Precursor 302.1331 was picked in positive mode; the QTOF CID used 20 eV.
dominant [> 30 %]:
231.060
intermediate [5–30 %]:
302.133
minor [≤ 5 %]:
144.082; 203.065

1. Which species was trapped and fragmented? [M+H]+
2. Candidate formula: C16H19N3OS
3. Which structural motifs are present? amide; thioether; benzene ring; pyrrolidine; imidazole
4. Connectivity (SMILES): Cc1cccc(-n2ccnc2SCC(=O)N2CCCC2)c1
